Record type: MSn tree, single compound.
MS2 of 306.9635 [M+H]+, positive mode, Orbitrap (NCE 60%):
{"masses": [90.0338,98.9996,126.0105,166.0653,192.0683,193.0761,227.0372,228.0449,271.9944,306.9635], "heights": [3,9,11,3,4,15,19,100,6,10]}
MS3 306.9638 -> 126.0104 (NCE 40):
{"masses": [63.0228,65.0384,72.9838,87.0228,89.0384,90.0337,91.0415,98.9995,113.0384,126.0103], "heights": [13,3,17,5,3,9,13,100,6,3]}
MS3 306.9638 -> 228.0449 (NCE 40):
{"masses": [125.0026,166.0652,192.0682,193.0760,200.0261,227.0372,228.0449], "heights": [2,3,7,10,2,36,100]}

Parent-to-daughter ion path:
C13H9BrClN2+ -(Br)-> C13H9ClN2+
Question: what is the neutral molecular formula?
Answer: C13H8BrClN2
Question: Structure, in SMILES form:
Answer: Clc1ccc2nc(-c3cccc(Br)c3)[nH]c2c1
